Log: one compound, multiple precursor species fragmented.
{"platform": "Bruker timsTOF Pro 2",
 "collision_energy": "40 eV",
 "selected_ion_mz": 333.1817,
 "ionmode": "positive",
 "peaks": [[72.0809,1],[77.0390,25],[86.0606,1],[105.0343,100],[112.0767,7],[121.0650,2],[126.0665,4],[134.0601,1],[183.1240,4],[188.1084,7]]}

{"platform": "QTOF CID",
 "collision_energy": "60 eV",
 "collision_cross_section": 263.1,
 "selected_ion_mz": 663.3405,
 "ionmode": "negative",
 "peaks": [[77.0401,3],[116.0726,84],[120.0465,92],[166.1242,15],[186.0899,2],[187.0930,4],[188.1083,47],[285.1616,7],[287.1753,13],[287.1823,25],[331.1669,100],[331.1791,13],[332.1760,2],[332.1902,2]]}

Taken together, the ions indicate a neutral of 332.1744 from 333.1817 as [M+H]+; 332.1739 from 663.3405 as [2M-H]-.
Question: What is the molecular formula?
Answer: C18H24N2O4
Question: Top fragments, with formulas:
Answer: from the [2M-H]- precursor, 331.1669 C18H23N2O4-; 188.1083 C12H14NO-; 166.1242 C10H16NO-; 120.0465 C7H6NO-; 116.0726 C5H10NO2-
Question: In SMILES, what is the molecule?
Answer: CC(C)C(NC(=O)C1CCN(C(=O)c2ccccc2)CC1)C(=O)O
